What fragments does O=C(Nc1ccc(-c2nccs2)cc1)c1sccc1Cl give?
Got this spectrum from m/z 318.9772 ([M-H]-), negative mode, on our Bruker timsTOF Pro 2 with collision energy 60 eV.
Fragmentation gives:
(116.9570, 1.00); (190.0175, 0.07); (165.0209, 0.06)
Collision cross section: 171.3
